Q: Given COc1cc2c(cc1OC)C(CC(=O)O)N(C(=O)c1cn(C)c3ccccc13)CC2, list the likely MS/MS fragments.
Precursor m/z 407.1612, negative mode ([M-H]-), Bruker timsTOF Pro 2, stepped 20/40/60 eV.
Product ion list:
**short, <5%** 119.050, 130.066
**medium, 5-30%** 146.038, 173.073, 177.092
**tall, >30%** 147.045, 162.069, 363.173, 407.162
